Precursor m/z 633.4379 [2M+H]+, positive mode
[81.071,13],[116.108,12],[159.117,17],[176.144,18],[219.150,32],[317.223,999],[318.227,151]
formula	C19H28N2O2
precursor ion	C38H57N4O4+
rdbe	7
smiles	O=C(NC1CCC(O)CC1)NC1CCC(Cc2ccccc2)C1
instrument	Bruker timsTOF Pro 2
collision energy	20/40/60 eV combined
ccs	265.7
